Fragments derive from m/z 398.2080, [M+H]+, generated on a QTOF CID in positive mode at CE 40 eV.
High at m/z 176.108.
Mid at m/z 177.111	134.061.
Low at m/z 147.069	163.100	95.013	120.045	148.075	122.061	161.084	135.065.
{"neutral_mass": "397.2002", "formula": "C22H27N3O4", "rdbe": "11", "groups": "amide; aniline nitrogen; benzene ring; piperidine; furan", "name": "2-(2-ethyl-3,4-dihydro-2H-1,4-benzoxazin-4-yl)-N-[1-(furan-2-carbonyl)piperidin-4-yl]acetamide", "smiles": "C1CN(C(=O)c2ccco2)CCC1NC(=O)CN1CC(CC)Oc2ccccc21"}
